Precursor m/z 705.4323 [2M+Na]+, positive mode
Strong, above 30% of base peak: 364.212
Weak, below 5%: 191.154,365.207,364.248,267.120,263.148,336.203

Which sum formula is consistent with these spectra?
C19H27N5O
Contained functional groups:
amide, tertiary amine, benzene ring, piperidine
Molecular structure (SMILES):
CC(C)CN(C(=O)c1cn(-c2ccccc2)nn1)C1CCN(C)CC1
Which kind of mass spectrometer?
Bruker timsTOF Pro 2
Energy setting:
60 eV
Collision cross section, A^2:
286.4
